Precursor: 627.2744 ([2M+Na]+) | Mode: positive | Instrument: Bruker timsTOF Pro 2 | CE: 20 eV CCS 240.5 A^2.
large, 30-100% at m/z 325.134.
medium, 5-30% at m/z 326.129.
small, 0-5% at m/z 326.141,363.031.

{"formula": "C17H19FN2O2"}
